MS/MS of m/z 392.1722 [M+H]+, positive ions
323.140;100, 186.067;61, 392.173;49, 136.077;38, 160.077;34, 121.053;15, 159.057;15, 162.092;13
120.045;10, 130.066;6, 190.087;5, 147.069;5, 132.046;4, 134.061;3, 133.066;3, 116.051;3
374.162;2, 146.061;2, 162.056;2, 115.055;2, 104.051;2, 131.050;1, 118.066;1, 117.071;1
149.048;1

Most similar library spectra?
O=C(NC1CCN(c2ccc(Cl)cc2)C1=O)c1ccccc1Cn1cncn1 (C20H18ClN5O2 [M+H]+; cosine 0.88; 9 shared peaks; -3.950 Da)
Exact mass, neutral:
391.1644
What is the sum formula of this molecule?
C21H21N5O3
Proper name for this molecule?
N-[1-(2-methoxyphenyl)-2-oxopyrrolidin-3-yl]-2-[(1H-1,2,4-triazol-1-yl)methyl]benzamide
Candidate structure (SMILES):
COc1ccccc1N1CCC(NC(=O)c2ccccc2Cn2cncn2)C1=O
Instrument:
Bruker timsTOF Pro 2
Energy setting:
stepped 20/40/60 eV
CCS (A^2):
188.2
